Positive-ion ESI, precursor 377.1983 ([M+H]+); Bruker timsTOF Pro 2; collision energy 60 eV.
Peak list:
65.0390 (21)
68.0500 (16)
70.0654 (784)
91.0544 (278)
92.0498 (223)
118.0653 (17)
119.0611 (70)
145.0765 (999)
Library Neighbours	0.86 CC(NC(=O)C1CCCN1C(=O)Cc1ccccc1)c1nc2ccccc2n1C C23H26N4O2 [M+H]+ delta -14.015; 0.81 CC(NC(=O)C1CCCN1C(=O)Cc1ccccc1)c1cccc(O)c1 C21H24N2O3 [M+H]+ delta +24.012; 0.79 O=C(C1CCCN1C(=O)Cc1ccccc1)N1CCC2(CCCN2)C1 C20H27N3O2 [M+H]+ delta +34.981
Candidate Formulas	C19H25FN4O3 (-0.1 ppm), C21H29ClN2O2 (-1.9 ppm), C22H24N4O2 (+2.9 ppm), C14H25F5N4O2 (+3.3 ppm); 67 CHNOPSFCl formulas within 10 ppm
Formula	C22H24N4O2
Smiles	CC(NC(=O)C1CCCN1C(=O)Cc1ccccc1)c1nc2ccccc2[nH]1
